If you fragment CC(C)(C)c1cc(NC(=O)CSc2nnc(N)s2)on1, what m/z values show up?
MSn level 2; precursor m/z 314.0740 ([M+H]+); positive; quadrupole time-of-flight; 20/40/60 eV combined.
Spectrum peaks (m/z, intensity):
  70.040 <7>
  85.039 <5>
  98.035 <36>
  141.103 <51>
  172.995 <2>
  173.980 <100>
  175.975 <10>
  314.075 <3>
CCS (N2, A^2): 175.6
